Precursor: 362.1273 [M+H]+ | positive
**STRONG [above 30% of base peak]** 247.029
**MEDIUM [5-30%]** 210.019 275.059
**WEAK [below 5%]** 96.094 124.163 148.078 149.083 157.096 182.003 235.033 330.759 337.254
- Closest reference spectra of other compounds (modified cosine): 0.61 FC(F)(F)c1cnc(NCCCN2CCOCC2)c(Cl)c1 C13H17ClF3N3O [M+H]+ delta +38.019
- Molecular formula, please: C18H20ClN3O3
- Major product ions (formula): 275.059 C14H12ClN2O2+
- Suggested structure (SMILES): CC(C)NC(=O)c1ccc(Cl)cc1NC(=O)c1coc(C2CCC2)n1
- Instrument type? Bruker timsTOF Pro 2
- Which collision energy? 40 eV
- CCS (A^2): 267.2
